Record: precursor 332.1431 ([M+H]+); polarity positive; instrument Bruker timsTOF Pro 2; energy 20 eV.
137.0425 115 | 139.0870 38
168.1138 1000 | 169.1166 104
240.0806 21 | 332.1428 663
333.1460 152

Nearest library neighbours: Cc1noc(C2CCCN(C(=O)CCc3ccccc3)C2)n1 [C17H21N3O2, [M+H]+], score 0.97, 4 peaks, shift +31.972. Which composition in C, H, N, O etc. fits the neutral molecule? C17H21N3O2S. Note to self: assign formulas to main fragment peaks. 168.1138 C8H14N3O+, 139.0870 C7H11N2O+, 137.0425 C8H9S+. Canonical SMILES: Cc1ccc(SCC(=O)N2CCCC(c3nc(C)no3)C2)cc1.
